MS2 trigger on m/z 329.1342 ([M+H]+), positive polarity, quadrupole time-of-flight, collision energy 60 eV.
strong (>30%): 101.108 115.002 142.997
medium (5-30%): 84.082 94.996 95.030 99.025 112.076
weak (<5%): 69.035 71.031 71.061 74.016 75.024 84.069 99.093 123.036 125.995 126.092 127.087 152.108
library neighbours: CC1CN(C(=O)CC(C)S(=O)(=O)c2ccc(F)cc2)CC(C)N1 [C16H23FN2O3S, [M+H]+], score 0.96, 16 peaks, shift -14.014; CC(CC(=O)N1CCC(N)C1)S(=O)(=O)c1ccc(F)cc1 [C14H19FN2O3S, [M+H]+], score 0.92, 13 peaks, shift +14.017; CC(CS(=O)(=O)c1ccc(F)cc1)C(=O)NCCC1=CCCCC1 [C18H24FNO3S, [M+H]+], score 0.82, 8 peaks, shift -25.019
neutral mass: 328.1257
formula: C15H21FN2O3S
fragments: 142.997 C6H4FOS+, 115.002 C5H4FS+, 101.108 C5H13N2+, 95.030 C6H4F+, 84.082 C5H10N+
smiles: CC1CN(C(=O)CC(C)S(=O)(=O)c2ccc(F)cc2)CCN1
